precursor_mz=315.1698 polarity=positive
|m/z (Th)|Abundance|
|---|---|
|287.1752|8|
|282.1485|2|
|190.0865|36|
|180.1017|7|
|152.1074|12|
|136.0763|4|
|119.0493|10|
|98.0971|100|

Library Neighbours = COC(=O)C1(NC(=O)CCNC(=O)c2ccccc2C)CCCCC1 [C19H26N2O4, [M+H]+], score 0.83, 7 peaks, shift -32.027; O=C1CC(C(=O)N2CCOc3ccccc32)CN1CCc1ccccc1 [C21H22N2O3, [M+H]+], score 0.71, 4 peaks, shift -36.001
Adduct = [M+H-H2O]+
Formula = C18H24N2O4
Name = 1-{3-[(2-methylphenyl)formamido]propanamido}cyclohexane-1-carboxylic acid
Smiles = Cc1ccccc1C(=O)NCCC(=O)NC1(C(=O)O)CCCCC1
Instrument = Bruker timsTOF Pro 2
Collision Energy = 20 eV
Ccs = 174.7
